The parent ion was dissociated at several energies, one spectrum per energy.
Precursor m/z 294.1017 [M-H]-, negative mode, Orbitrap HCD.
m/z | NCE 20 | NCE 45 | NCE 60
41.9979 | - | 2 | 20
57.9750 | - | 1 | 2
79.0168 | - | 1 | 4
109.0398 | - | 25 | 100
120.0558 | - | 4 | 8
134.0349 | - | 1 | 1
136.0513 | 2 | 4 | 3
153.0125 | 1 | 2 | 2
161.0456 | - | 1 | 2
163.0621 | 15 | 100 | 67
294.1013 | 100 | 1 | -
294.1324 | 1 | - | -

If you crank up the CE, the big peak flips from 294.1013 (C12H16N5O2S-) to 109.0398 (C5H5N2O-).
FRAGMENTS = 109.0398 C5H5N2O-; 41.9979 CNO-
FORMULA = C12H17N5O2S
SMILES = CC(C)(OC)c1nsc(NCc2nc(C)cc(=O)[nH]2)n1
